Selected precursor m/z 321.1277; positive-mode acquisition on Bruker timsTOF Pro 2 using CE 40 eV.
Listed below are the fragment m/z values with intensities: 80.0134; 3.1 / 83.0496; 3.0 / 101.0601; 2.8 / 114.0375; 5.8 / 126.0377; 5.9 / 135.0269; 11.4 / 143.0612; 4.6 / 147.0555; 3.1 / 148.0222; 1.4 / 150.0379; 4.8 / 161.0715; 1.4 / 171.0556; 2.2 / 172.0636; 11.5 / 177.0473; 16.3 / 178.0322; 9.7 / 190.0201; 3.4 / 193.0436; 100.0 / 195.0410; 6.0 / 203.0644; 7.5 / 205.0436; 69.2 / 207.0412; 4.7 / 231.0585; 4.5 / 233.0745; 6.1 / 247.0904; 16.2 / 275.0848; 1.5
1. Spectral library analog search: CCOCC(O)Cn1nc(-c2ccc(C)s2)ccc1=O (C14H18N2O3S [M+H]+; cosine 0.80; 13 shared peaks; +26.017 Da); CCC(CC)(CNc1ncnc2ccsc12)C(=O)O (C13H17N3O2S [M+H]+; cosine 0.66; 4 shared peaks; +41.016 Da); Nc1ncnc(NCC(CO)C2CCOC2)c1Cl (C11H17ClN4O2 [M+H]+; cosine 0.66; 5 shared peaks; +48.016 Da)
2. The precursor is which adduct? [M+H]+
3. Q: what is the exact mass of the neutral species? 320.1195
4. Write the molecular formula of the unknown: C16H20N2O3S
5. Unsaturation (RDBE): 8
6. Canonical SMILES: CCOC(=O)CCCCn1nc(-c2ccc(C)s2)ccc1=O
